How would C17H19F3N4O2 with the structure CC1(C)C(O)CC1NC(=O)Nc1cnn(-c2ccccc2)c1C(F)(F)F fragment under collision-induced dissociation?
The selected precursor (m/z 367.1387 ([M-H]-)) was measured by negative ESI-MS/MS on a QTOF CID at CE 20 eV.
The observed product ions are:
Major [30-100%]: [226.060 [C10H7F3N3-] 367.138 [C17H18F3N4O2-]]
Moderate [5-30%]: [206.053 [C10H6F2N3-] 179.042 199.049 159.037]
Minor [0-5%]: [129.046]
Collision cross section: 196.5
